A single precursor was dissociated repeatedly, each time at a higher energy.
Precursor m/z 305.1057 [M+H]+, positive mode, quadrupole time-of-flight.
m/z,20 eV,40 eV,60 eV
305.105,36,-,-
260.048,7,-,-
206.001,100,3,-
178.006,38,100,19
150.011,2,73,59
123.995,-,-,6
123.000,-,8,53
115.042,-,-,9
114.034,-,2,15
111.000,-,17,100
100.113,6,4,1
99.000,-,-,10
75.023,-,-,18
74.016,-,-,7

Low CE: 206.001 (C10H5ClNO2+) most intense. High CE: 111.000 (C6H4Cl+) most intense.
Fragments	206.001 C10H5ClNO2+; 178.006 C9H5ClNO+; 150.011 C8H5ClN+; 114.034 C8H4N+; 111.000 C6H4Cl+; 75.023 C6H3+
Formula	C16H17ClN2O2
Smiles	C=C(C)CN(CC)C(=O)c1conc1-c1ccc(Cl)cc1
